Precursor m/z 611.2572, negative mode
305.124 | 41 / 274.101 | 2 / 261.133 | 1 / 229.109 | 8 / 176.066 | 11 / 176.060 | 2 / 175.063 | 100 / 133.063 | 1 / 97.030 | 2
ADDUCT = [2M-H]-
FORMULA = C14H18N4O4
SMILES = COCC(C)(CC(=O)O)NC(=O)c1ccc2c(c1)nnn2C
INSTRUMENT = Bruker timsTOF Pro 2
COLLISION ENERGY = 60 eV
CCS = 239.6
